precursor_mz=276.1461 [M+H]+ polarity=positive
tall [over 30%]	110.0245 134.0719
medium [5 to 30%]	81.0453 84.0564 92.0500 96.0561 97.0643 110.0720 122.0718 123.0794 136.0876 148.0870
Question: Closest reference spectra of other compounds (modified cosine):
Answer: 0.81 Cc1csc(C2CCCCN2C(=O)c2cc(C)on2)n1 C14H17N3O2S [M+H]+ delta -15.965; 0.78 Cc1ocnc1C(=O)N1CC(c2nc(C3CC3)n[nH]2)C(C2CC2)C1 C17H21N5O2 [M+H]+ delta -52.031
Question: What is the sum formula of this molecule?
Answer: C13H17N5O2
Question: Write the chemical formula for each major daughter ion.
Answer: 136.0876 C7H10N3+, 134.0719 C7H8N3+, 122.0718 C6H8N3+, 110.0720 C5H8N3+, 110.0245 C5H4NO2+
Question: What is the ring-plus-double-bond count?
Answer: 8
Question: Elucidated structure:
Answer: Cc1nc(C2CCCCN2C(=O)c2cc(C)on2)n[nH]1
Question: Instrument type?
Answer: Bruker timsTOF Pro 2
Question: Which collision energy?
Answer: 60 eV
Question: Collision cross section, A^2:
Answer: 165.1
